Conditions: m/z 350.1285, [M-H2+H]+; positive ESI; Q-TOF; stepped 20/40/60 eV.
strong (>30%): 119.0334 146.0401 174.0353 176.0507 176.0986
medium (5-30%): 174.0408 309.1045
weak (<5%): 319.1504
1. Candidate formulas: C13H23FN3O5P (+2.7 ppm), C20H18FN3O2 (-4.1 ppm), C11H23ClN7O2P (+8.4 ppm); 66 CHNOPSFCl formulas within 10 ppm
2. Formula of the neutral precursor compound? C20H18FN3O2
3. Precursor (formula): C20H17FN3O2+
4. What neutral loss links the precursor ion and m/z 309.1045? C2H3N
5. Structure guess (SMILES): O=C(c1cnc2ccc(F)cc2c1)N1CCN(c2ccccc2O)CC1
